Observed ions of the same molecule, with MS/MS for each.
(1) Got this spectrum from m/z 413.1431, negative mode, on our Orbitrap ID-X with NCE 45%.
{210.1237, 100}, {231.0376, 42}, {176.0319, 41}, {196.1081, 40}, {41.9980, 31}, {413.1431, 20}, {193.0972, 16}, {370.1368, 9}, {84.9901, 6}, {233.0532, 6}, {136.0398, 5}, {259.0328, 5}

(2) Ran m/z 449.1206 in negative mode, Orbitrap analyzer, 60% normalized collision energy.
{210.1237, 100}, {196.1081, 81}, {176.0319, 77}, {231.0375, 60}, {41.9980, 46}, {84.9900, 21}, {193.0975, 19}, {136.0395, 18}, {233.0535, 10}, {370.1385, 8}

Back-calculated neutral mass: 414.1504 from 413.1431 as [M-H]-; 414.1512 from 449.1206 as [M+Cl]-.
1. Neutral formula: C18H21F3N4O4
2. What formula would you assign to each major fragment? from the [M+Cl]- precursor, 370.1385 C17H19F3N3O3-; 193.0975 C10H13N2O2-; 84.9900 CF3O-; 41.9980 CNO-
3. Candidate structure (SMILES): C12(CCN(CC)CC1)NC(=O)N(CC(=O)Nc1ccc(OC(F)(F)F)cc1)C2=O
